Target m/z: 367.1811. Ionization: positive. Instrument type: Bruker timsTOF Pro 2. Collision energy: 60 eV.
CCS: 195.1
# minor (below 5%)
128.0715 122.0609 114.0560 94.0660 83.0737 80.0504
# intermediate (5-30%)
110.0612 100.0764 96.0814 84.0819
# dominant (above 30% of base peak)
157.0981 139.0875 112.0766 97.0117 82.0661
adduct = [M+H]+
formula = C17H26N4O3S
smiles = NC(=O)C1(O)CCCN(CC(=O)N2CCN(Cc3cccs3)CC2)C1
